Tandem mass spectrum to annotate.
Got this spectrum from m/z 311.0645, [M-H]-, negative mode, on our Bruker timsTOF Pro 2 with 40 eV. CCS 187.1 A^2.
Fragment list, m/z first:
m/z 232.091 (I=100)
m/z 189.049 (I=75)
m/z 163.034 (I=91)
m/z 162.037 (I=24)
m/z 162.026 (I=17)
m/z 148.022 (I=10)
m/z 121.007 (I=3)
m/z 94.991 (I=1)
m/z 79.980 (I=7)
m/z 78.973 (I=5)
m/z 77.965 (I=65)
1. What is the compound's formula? C12H16N4O2S2
2. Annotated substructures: aniline nitrogen, sulfonamide, benzene ring, piperazine, thiazole
3. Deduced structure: Cc1cccc2sc(N3CCN(S(N)(=O)=O)CC3)nc12
4. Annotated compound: 4-(4-methyl-1,3-benzothiazol-2-yl)piperazine-1-sulfonamide
